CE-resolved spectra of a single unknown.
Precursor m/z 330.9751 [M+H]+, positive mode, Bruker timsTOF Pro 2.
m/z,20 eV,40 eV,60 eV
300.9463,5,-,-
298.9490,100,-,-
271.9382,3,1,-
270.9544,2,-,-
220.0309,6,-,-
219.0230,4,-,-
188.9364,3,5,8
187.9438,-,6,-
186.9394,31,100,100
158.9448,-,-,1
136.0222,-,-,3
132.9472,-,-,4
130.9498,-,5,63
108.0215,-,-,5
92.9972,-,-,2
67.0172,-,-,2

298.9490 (C10H8BrN2O2S+) rules the low-energy spectrum, and 186.9394 (C6H4BrO2+) rules the high-energy one.
Top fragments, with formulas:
298.9490 C10H8BrN2O2S+; 186.9394 C6H4BrO2+; 130.9498 C4H4Br+
Composition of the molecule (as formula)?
C11H11BrN2O3S
Please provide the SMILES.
COCc1csc(NC(=O)c2oc(Br)cc2C)n1
